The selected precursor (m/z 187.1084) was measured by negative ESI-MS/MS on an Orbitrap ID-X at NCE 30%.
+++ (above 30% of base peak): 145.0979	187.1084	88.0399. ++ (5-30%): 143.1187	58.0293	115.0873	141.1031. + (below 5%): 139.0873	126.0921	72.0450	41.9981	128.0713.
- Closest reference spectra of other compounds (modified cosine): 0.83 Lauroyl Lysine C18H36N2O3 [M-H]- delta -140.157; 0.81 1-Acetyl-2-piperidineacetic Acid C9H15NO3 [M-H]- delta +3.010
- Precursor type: [M-H]-
- What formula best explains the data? C8H16N2O3
- Major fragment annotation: 145.0979 C6H13N2O2-, 143.1187 C7H15N2O-, 88.0399 C3H6NO2-
